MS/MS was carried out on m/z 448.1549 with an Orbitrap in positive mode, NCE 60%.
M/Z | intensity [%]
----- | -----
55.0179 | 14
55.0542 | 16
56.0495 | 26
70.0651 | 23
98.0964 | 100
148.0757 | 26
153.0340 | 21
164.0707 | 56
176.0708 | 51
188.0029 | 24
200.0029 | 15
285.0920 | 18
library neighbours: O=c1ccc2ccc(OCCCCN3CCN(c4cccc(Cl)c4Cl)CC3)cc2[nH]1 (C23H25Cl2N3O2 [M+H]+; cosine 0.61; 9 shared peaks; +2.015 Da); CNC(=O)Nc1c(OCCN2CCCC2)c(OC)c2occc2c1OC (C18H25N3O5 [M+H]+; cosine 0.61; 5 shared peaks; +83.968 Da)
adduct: [M+H]+
candidate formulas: C23H27Cl2N3O2 (-0.9 ppm), C14H31ClN5O5PS (+0.9 ppm), C23H23F2NO6 (-3.8 ppm), C13H27ClF5N5O2S (-4.0 ppm); 106 CHNOPSFCl formulas within 5 ppm
formula: C23H27Cl2N3O2
fragments: 176.0708 C10H10NO2+, 164.0707 C9H10NO2+, 148.0757 C9H10NO+, 98.0964 C6H12N+, 56.0495 C3H6N+
class: Piperazines
name: Aripiprazole
smiles: O=C1CCc2ccc(OCCCCN3CCN(c4cccc(Cl)c4Cl)CC3)cc2N1
